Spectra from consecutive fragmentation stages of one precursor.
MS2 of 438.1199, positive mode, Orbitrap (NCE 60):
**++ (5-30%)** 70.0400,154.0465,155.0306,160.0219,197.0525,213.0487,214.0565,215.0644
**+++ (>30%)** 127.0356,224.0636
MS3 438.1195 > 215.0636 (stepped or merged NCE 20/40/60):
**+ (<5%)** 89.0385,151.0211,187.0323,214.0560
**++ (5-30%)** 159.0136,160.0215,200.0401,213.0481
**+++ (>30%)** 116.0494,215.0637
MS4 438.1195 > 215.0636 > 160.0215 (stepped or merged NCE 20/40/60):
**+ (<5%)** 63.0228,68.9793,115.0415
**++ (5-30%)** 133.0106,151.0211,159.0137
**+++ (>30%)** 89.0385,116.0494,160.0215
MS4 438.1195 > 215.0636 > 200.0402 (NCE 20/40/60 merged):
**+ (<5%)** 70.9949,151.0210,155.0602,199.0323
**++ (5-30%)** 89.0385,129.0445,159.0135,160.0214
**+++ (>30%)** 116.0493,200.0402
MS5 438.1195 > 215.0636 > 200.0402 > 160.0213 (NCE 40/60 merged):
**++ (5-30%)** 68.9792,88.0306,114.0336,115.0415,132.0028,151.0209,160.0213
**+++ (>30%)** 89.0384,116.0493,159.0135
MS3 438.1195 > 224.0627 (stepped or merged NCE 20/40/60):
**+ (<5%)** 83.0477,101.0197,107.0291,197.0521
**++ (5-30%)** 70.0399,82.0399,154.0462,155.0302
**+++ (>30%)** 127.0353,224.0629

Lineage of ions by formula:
C22H18F2N5OS+ -(C10H7F2N3O)-> C12H11N2S+ -(C3H5N)-> C9H6NS+
C22H18F2N5OS+ -(C10H7F2N3O)-> C12H11N2S+ -(CH3)-> C11H8N2S+ -(C2H2N)-> C9H6NS+
C22H18F2N5OS+ -(C12H10N2S)-> C10H8F2N3O+
Which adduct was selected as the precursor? [M+H]+. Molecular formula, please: C22H17F2N5OS. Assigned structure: CC(c1nc(-c2ccc(C#N)cc2)cs1)C(O)(Cn1cncn1)c1cc(F)ccc1F. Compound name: Isavuconazole.
